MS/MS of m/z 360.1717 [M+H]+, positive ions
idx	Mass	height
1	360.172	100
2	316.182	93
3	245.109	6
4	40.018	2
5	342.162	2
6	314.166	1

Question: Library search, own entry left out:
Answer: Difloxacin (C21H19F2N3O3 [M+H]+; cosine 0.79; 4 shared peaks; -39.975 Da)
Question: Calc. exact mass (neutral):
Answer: 359.1645
Question: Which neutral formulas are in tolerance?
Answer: C19H22FN3O3 (-0.3 ppm), C17H24F3N3S (+0.3 ppm), C10H24F2N7O3P (-0.6 ppm), C11H26FN5O5S (+1.5 ppm), C10H25N5O9 (-2.2 ppm); 34 CHNOPSFCl formulas within 5 ppm
Question: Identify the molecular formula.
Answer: C19H22FN3O3
Question: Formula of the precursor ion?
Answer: C19H23FN3O3+
Question: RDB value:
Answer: 10
Question: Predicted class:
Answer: Organoheterocyclic compounds > Quinolines and derivatives > Quinoline carboxylic acids
Question: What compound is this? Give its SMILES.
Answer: CCN1CCN(c2cc3c(cc2F)c(=O)c(C(=O)O)cn3C2CC2)CC1
Question: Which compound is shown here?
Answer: Enrofloxacin
Question: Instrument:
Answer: Orbitrap ID-X
Question: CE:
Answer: 20% (normalized)
